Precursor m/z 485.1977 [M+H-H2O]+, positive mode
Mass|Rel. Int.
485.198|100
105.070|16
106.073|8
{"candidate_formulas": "C16H27F5N10OS (-0.1 ppm), C25H32Cl2N6O (-0.9 ppm), C31H26N4O3 (+1.0 ppm), C18H33F2N4O8P (+1.2 ppm), C14H34Cl2F2N8O5 (+2.5 ppm); 170 CHNOPSFCl formulas within 5 ppm", "formula": "C31H26N4O3", "smiles": "Cc1c(-c2ccc(C(N)=O)c3[nH]c4cc(C(C)(C)O)ccc4c23)cccc1-n1cnc2ccccc2c1=O", "instrument": "Orbitrap ID-X", "collision_energy": "NCE 20"}
